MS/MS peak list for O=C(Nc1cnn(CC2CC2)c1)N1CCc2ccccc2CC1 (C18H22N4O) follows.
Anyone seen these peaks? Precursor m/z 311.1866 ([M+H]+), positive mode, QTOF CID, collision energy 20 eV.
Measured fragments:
- intense [over 30%]: 148.113, 164.082, 257.140, 311.186
- moderate [5 to 30%]: 174.092
- faint [up to 5%]: 110.035, 122.036, 131.086, 202.160, 269.140
CCS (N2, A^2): 181.5
